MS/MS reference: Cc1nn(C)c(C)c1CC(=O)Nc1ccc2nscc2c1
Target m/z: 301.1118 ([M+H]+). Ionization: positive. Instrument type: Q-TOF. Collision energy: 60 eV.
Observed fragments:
(67.042,2), (68.049,3), (82.065,25), (94.066,3) <C6H8N+>, (109.077,4) <C6H9N2+>,
(123.092,100) <C7H11N2+>, (134.006,5) <C7H4NS+>, (151.033,7) <C7H7N2S+>
Collision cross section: 178.2
